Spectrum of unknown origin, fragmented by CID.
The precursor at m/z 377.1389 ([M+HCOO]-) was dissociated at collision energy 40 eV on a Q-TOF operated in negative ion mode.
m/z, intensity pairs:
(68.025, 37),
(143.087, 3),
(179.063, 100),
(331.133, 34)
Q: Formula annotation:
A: C17H21ClN4O
Q: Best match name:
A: N-{[1-(3-chlorophenyl)cyclopentyl]methyl}-3-(1H-1,2,4-triazol-1-yl)propanamide
Q: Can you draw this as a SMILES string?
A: O=C(CCn1cncn1)NCC1(c2cccc(Cl)c2)CCCC1
